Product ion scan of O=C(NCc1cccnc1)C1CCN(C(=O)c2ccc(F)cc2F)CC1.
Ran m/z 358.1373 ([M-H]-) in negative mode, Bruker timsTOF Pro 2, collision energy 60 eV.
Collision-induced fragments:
73.009,0.08
93.015,1.00
113.021,0.20
CCS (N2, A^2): 189.1
